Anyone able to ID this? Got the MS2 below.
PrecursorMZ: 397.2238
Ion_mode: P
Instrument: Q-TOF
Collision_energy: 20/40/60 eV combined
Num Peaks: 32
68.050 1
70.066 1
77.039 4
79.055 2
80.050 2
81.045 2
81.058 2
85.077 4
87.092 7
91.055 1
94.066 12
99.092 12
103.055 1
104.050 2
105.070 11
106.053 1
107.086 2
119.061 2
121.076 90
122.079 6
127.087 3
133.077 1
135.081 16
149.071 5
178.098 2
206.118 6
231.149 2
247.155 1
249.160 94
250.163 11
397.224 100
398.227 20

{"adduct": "[M+H]+", "fragments": "249.160 C14H21N2O2+, 135.081 C9H11O+, 121.076 C7H9N2+", "formula": "C22H28N4O3", "smiles": "Cc1cc(C)cc(OCC(=O)N2CCN(C(=O)C3CCc4[nH]ncc4C3)CC2)c1", "name": "2-(3,5-dimethylphenoxy)-1-[4-(4,5,6,7-tetrahydro-1H-indazole-5-carbonyl)piperazin-1-yl]ethan-1-one"}
